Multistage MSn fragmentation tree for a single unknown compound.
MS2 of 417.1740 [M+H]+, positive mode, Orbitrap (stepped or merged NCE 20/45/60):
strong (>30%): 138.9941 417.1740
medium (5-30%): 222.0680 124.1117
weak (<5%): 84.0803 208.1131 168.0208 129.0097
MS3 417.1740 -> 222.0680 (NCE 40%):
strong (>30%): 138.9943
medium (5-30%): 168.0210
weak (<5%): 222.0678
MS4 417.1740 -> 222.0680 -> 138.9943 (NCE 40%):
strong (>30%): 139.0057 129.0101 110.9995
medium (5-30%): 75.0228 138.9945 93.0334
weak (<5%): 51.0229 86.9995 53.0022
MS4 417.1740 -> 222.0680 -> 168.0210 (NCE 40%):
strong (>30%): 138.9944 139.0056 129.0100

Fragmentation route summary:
C23H27ClFN2O2+ -(C11H14FNO)-> C12H13ClNO+ -(C5H9N)-> C7H4ClO+
C23H27ClFN2O2+ -(C11H14FNO)-> C12H13ClNO+ -(C4H6)-> C8H7ClNO+
Question: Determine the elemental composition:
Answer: C23H26ClFN2O2
Question: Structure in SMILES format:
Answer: c1cc(C(=O)N2CCC(N3CCC(Oc4ccccc4F)CC3)CC2)ccc1Cl
